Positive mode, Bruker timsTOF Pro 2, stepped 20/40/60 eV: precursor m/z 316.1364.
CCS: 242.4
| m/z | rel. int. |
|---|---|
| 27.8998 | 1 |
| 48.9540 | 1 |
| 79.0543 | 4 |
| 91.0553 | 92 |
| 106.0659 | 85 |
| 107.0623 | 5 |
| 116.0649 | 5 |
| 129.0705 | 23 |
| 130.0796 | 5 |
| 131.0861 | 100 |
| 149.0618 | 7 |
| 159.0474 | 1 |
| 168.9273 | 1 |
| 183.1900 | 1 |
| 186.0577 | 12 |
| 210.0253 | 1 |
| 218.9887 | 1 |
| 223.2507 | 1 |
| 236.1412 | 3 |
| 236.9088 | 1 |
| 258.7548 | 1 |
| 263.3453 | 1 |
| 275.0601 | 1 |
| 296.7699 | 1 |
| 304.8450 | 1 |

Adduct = [M+H]+
Formula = C18H21NO2S
Smiles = C(c1ccccc1NCC1CC1c1ccccc1)S(C)(=O)=O
